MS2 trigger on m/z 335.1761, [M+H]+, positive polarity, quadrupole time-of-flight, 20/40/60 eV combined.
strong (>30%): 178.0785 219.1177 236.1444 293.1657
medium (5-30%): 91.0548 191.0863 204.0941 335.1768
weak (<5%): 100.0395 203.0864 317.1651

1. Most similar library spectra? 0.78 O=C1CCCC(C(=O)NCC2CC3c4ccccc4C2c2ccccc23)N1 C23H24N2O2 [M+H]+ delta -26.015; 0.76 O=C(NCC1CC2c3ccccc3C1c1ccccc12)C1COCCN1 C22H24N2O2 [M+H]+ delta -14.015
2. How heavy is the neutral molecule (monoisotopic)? 334.1681
3. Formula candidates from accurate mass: C16H25F3N2S (-0.7 ppm), C15H28Cl2N4 (-0.8 ppm), C12H24FN6O2P (+1.7 ppm), C21H22N2O2 (+2.1 ppm); 39 CHNOPSFCl formulas within 10 ppm
4. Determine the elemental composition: C21H22N2O2
5. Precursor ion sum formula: C21H23N2O2+
6. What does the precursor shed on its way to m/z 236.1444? C4H5NO2
7. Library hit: 2-acetamido-N-({tetracyclo[6.6.2.0^{2,7}.0^{9,14}]hexadeca-2,4,6,9,11,13-hexaen-15-yl}methyl)acetamide
8. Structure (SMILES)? CC(=O)NCC(=O)NCC1CC2c3ccccc3C1c1ccccc12
